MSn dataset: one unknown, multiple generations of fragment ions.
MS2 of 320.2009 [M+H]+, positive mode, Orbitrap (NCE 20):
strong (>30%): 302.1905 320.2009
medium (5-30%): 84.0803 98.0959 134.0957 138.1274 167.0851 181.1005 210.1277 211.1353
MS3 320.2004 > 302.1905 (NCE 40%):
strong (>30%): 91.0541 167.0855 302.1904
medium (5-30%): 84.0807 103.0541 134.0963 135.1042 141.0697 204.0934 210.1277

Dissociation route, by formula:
C22H26NO+ -(H2O)-> C22H24N+
1. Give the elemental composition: C22H25NO
2. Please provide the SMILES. C1CCCCN1CC#CCC(O)(c1ccccc1)c1ccccc1
3. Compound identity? 1,1-diphenyl-5-piperidin-1-ylpent-3-yn-1-ol
